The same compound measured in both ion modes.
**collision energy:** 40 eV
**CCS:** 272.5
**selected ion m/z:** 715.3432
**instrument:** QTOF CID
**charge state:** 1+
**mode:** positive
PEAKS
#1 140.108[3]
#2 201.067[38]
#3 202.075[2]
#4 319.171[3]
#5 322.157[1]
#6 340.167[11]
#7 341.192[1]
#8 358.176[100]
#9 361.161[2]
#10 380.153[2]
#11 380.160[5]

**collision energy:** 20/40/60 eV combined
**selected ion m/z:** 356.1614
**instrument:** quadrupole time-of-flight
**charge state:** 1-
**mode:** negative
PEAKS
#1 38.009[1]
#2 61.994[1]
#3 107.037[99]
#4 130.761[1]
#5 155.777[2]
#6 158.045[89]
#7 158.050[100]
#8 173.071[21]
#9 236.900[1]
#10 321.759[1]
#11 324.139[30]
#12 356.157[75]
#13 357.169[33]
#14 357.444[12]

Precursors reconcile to 357.1680 from 715.3432 as [2M+H]+, 357.1687 from 356.1614 as [M-H]-.
{"formula": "C19H23N3O4", "fragments": "from the [2M+H]+ precursor, 358.176 C19H24N3O4+, 340.167 C19H22N3O3+, 201.067 C11H9N2O2+", "name": "3-{1-[1-(4-methoxyphenyl)-1H-pyrazole-3-carbonyl]piperidin-2-yl}propanoic acid", "smiles": "COc1ccc(-n2ccc(C(=O)N3CCCCC3CCC(=O)O)n2)cc1"}
